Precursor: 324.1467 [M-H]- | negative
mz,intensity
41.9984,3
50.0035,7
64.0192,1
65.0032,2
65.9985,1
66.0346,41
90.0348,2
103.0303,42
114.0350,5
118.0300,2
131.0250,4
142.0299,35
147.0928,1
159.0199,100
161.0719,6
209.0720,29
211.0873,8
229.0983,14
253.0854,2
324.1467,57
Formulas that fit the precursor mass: C17H19N5O2 (+0.3 ppm), C11H25Cl2N7 (-2.7 ppm), C12H20ClN9 (+2.9 ppm), C12H19F4N5O (+4.3 ppm), C16H23NO6 (+4.4 ppm); 15 CHNOPSFCl formulas within 5 ppm. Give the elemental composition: C17H19N5O2. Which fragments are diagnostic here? 41.9984 = cyanate. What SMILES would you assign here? CC(C)n1nnc2ccc(NC(=O)CCn3cccc3)cc2c1=O. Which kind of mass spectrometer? Orbitrap ID-X, MSn scans merged into one pseudo-MS2. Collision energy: NCE 20/40/45/60 merged.
